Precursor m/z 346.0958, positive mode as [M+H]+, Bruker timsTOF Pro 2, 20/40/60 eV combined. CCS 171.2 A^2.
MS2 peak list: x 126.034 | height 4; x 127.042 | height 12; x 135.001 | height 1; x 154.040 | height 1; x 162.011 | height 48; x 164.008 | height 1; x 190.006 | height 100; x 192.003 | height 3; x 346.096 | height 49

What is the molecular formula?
C17H16ClN3O3
What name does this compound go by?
rac-(4aR,8aS)-6-(6-chloroquinoline-8-carbonyl)-octahydro-2H-pyrido[4,3-b][1,4]oxazin-3-one
Translate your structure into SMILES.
O=C1COC2CCN(C(=O)c3cc(Cl)cc4cccnc34)CC2N1
